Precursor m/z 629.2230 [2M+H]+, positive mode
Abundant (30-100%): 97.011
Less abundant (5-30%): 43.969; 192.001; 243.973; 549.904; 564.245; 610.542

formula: C17H18N2O2S
fragments: 97.011 C5H5S+
smiles: CN(Cc1ccsc1)C(=O)c1cccc(NC(=O)C2CC2)c1
instrument: Bruker timsTOF Pro 2
collision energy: 60 eV
ccs: 229.2
